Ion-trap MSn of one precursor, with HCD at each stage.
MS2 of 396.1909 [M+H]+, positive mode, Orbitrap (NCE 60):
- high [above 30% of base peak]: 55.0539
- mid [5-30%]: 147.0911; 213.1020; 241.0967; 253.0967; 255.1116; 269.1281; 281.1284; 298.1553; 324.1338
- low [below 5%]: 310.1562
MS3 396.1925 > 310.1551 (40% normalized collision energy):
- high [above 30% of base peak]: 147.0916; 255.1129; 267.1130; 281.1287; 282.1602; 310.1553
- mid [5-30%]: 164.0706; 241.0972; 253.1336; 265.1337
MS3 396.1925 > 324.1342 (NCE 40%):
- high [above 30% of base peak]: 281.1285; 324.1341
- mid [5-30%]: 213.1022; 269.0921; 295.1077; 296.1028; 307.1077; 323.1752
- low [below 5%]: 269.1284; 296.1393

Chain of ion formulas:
C22H26N3O4+ -(C4H6O2)-> C18H20N3O2+
C22H26N3O4+ -(C4H8O)-> C18H18N3O3+
formula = C22H25N3O4
smiles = O=C1Nc2nc(-c3c(O)cccc3OCC3CC3)cc(C3CCCNC3)c2CO1
